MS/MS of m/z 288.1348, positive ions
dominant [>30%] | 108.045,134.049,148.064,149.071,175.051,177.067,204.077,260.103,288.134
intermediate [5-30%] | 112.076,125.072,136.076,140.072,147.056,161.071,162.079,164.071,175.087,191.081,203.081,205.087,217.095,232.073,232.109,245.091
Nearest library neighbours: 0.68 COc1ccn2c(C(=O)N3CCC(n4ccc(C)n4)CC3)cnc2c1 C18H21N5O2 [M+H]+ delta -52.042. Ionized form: [M+H]+. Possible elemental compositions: C15H17N3O3 (+1.9 ppm), C12H18FN3O4 (-2.1 ppm), C9H19F2N3O5 (-6.1 ppm); 28 CHNOPSFCl formulas within 10 ppm. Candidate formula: C15H17N3O3. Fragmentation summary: 260.103 C13H14N3O3+; 204.077 C10H10N3O2+; 177.067 C9H9N2O2+; 175.051 C9H7N2O2+; 149.071 C8H9N2O+; 148.064 C8H8N2O+; 134.049 C7H6N2O+; 108.045 C6H6NO+. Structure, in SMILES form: c1cc(OC)cc2ncc(C(=O)N3CCOCC34CC4)n12. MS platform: Bruker timsTOF Pro 2. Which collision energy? 40 eV. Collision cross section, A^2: 165.1.
